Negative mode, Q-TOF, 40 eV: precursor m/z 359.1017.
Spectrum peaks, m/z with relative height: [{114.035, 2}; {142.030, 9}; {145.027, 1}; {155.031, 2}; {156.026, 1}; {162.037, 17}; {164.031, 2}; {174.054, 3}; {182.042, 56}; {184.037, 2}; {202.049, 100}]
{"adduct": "[M-H]-", "candidate_formulas": "C10H17F4N6O2P (+0.8 ppm), C19H15F3N2O2 (+1.1 ppm), C13H26ClFN2O2S2 (-5.1 ppm); 111 CHNOPSFCl formulas within 10 ppm", "formula": "C19H15F3N2O2", "fragments": "202.049 C9H7F3NO-, 182.042 C9H6F2NO-, 162.037 C9H5FNO-", "smiles": "C1CN(C(=O)Cc2c[nH]c3ccccc23)c2cc(C(F)(F)F)ccc2O1"}
